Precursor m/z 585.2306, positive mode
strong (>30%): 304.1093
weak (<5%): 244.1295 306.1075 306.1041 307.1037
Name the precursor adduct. [2M+Na]+. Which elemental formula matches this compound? C13H19N3O2S. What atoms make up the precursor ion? C26H38N6NaO4S2+. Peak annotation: 304.1093 C13H19N3NaO2S+. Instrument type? Bruker timsTOF Pro 2. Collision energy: 40 eV. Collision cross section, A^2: 241.2.
